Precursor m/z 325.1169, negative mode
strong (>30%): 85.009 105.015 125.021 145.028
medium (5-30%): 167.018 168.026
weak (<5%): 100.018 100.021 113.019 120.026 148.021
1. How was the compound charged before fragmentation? [M-H]-
2. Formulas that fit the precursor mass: C16H17F3N2O2 (-0.1 ppm), C13H21ClF6 (+1.8 ppm), C11H20F6N2S (-3.0 ppm), C15H23N2O2PS (+7.3 ppm), C12H22O10 (+8.8 ppm); 53 CHNOPSFCl formulas within 10 ppm
3. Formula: C16H17F3N2O2
4. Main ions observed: 145.028 C7H4F3-; 125.021 C7H3F2-; 105.015 C7H2F-
5. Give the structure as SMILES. O=C(Cc1cc(F)c(F)cc1F)NC1CCC(=O)NC1C1CC1
6. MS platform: Bruker timsTOF Pro 2
7. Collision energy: 60 eV
8. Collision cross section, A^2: 172.9
